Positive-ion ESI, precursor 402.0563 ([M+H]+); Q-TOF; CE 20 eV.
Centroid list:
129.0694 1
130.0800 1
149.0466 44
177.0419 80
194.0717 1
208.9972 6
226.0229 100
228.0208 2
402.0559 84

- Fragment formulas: 226.0229 C10H13BrN+, 208.9972 C10H10Br+, 177.0419 C7H5N4O2+, 149.0466 C6H5N4O+
- For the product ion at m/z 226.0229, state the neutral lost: C7H4N4O2
- Neutral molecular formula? C17H16BrN5O2
- What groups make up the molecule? amide; benzene ring; pyrrolidine; pyrazole; aryl bromide
- What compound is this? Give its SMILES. c1cccc(Br)c1C1CCCN1C(=O)Cn1ncn2nccc2c1=O
